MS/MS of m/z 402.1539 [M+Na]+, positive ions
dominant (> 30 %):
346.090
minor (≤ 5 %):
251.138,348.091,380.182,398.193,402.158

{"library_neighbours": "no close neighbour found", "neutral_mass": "379.1644", "formula": "C20H21N5O3", "groups": "ester; amide; pyridine; pyrazole", "name": "tert-butyl 5-[5-methyl-1-(pyridin-2-yl)-1H-pyrazole-4-amido]pyridine-3-carboxylate", "smiles": "Cc1c(C(=O)Nc2cncc(C(=O)OC(C)(C)C)c2)cnn1-c1ccccn1", "instrument": "Bruker timsTOF Pro 2", "collision_energy": "20 eV", "ccs": "195.5"}
